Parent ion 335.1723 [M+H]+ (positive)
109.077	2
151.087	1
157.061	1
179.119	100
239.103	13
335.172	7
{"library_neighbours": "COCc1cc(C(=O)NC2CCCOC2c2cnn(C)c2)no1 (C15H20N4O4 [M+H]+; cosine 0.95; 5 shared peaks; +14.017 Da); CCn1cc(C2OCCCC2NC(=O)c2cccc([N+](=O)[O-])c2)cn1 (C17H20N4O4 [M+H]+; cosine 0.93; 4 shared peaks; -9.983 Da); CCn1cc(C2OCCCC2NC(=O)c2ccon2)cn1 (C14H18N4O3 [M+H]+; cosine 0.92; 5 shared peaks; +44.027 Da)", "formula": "C16H22N4O4", "fragments": "239.103 C11H15N2O4+; 179.119 C10H15N2O+", "groups": "amide, methoxy, pyrazole", "smiles": "CCn1cc(C2OCCCC2NC(=O)c2cc(COC)on2)cn1", "name": "N-[(2R,3S)-2-(1-ethyl-1H-pyrazol-4-yl)oxan-3-yl]-5-(methoxymethyl)-1,2-oxazole-3-carboxamide", "instrument": "Bruker timsTOF Pro 2", "collision_energy": "20 eV", "ccs": "183.7"}
